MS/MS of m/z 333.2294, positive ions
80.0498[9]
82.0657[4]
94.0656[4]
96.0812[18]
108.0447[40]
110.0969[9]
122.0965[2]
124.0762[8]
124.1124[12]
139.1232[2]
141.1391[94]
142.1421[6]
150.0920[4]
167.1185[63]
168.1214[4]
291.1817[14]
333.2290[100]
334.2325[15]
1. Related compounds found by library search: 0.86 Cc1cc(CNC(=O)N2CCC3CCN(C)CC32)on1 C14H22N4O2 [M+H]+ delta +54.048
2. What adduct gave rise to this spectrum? [M+H]+
3. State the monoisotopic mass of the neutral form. 332.2212
4. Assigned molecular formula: C18H28N4O2
5. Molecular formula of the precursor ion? C18H29N4O2+
6. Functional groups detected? tertiary amine; urea; pyridine; piperidine; pyrrolidine
7. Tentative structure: CC(C)Oc1ncccc1CNC(=O)N1CCC2CCN(C)CC21
8. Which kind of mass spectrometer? Bruker timsTOF Pro 2
9. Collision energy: stepped 20/40/60 eV
10. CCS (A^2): 182.3
